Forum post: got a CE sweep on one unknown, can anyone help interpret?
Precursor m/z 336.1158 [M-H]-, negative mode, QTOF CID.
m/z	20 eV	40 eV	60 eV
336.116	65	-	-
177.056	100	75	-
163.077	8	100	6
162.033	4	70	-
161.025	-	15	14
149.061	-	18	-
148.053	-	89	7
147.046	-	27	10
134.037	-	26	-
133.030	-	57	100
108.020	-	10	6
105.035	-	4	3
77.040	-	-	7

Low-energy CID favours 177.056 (C10H9O3-), whereas high-energy CID favours 133.030 (C8H5O2-).
- What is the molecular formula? C16H17F2N3O3
- Can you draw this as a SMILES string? COc1ccc2c(c1)OCC(C(=O)Nc1cnn(CC(F)F)c1)C2
